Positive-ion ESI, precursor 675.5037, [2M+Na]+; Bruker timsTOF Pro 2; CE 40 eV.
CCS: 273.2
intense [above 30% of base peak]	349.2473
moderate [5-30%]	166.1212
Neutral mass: 326.2569. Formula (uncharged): C18H34N2O3. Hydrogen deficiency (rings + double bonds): 3. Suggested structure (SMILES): C1CC(OC(C)C)CCC1NC(=O)N(C)CC1CCCCC1O.
